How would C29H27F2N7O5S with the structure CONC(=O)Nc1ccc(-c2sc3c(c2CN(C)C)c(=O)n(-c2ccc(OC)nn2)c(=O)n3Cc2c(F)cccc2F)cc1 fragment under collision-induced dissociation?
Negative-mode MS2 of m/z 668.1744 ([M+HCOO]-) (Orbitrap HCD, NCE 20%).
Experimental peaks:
strong: 622.1663 [C29H26F2N7O5S-], 549.1502, 422.1147 | medium: 449.1020, 495.1332 | weak: 407.1028, 590.1403
